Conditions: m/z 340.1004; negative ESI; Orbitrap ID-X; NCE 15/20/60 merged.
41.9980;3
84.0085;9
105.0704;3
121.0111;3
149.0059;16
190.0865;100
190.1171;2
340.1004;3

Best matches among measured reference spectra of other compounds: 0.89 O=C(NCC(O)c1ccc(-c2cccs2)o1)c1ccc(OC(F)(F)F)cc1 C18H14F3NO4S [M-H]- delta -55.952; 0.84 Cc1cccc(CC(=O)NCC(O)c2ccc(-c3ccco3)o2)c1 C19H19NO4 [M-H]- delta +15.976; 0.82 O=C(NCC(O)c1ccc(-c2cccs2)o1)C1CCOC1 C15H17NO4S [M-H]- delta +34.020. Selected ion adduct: [M-H]-. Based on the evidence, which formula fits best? C19H19NO3S. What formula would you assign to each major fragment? 190.0865 C11H12NO2-, 149.0059 C8H5OS-, 105.0704 C8H9-, 84.0085 C3H2NO2-, 41.9980 CNO-. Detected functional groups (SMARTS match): amide, alcohol, benzene ring, furan, thiophene. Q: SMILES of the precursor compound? O=C(NCC(O)c1cc(-c2ccco2)cs1)c1ccc(C)cc1C.
